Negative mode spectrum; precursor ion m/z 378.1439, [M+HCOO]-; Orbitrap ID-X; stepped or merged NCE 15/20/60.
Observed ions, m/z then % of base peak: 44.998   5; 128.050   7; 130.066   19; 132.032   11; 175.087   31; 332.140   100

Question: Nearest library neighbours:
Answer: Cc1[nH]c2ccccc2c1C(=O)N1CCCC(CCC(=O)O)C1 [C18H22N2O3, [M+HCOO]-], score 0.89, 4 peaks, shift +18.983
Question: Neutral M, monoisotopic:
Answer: 333.1477
Question: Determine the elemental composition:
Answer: C20H19N3O2
Question: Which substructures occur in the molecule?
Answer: amide; benzene ring; indole
Question: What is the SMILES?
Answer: CC(C)c1nc2cc(NC(=O)Cc3c[nH]c4ccccc34)ccc2o1
